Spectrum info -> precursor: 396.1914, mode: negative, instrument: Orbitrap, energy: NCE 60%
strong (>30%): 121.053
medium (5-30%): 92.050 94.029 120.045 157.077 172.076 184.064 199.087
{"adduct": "[M-H]-", "formula": "C22H27N3O4", "fragments": "199.087 C12H11N2O-; 184.064 C11H8N2O-; 121.053 C7H7NO-", "smiles": "Cc1cc(Oc2ccncc2)ccc1NC(=O)NCC12CCC(CO)(CC1)OC2"}
